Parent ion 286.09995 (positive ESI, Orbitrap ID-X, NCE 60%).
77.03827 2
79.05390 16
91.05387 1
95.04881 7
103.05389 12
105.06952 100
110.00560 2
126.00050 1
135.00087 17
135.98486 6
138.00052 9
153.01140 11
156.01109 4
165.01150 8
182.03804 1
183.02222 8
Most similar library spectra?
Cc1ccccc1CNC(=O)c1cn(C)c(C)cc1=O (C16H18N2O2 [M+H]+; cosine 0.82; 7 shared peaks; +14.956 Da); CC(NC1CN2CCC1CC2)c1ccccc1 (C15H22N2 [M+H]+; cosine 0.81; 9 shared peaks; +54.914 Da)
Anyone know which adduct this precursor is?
[M+H]+
Which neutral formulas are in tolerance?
C7H19N5O3S2 (-0.9 ppm), C8H12FN9S (+2.2 ppm), C15H15N3OS (-3.2 ppm), C7H14ClF2N7O (+3.6 ppm); 15 CHNOPSFCl formulas within 5 ppm
What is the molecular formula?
C15H15N3OS
Structural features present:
secondary amine, benzene ring, thiophene, pyrimidine
What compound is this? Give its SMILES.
CC(NCc1nc(=O)c2sccc2[nH]1)c1ccccc1
